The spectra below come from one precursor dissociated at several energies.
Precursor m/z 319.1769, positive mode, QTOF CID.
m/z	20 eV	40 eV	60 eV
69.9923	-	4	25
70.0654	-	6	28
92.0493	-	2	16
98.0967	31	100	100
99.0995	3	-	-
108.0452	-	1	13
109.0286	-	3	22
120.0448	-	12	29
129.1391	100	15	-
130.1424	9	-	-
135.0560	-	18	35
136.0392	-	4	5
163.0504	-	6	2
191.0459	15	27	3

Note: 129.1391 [C7H17N2+] is the top peak at low CE, replaced by 98.0967 [C6H12N+] once the energy is high.
adduct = [M+H]+
fragments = 191.0459 C9H7N2O3+, 135.0560 C7H7N2O+, 129.1391 C7H17N2+, 120.0448 C7H6NO+, 108.0452 C6H6NO+, 98.0967 C6H12N+, 92.0493 C6H6N+, 70.0654 C4H8N+
formula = C16H22N4O3
smiles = Cc1occc1-c1cc(NC(=O)N(C)C2CCN(C)CC2)no1
name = 1-methyl-3-[5-(2-methylfuran-3-yl)-1,2-oxazol-3-yl]-1-(1-methylpiperidin-4-yl)urea
